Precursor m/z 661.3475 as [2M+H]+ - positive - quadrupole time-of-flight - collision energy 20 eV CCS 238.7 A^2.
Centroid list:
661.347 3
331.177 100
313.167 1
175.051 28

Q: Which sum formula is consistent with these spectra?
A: C17H22N4O3
Q: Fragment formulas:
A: 331.177 C17H23N4O3+, 175.051 C9H7N2O2+
Q: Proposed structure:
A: COc1cccn2ncc(C(=O)N(CC3CCC(=O)N3)C(C)C)c12
Q: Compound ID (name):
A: 4-methoxy-N-[(5-oxopyrrolidin-2-yl)methyl]-N-(propan-2-yl)pyrazolo[1,5-a]pyridine-3-carboxamide
